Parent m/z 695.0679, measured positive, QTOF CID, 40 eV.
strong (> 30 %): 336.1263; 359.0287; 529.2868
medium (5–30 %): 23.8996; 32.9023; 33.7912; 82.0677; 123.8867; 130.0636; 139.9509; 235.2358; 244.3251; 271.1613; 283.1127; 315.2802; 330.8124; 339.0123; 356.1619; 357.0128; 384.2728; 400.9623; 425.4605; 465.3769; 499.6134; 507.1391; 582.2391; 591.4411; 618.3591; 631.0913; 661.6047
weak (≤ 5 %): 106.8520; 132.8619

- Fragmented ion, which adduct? [2M+Na]+
- Proposed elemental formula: C15H13FN2O2S2
- Can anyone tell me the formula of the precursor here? C30H26F2N4NaO4S4+
- Deduced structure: CC(c1ccccc1F)S(=O)Cc1noc(-c2ccsc2)n1
